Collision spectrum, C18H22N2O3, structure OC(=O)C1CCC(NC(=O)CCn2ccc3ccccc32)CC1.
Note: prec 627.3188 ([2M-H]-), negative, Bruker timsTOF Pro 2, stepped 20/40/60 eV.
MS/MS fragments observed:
(116.051 0.198) "C8H6N-" | (187.086 0.023) "C11H11N2O-" | (196.097 0.097) "C10H14NO3-" | (313.156 1.000) "C18H21N2O3-"
